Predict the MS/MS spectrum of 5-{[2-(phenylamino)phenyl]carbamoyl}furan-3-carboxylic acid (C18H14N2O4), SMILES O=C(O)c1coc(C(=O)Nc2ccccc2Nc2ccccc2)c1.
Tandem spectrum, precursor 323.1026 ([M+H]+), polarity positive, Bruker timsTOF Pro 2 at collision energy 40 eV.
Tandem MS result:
139.0030,"100" [C6H3O4+]
184.1000,"36" [C12H12N2+]
305.0925,"33" [C18H13N2O3+]
183.0922,"18" [C12H11N2+]
169.0770,"18"
92.9971,"17" [C5HO2+]
120.9923,"17" [C6HO3+]
231.0917,"12" [C16H11N2+]
232.0981,"12"
259.0871,"11" [C17H11N2O+]
168.0805,"10" [C12H10N+]
233.1059,"10"
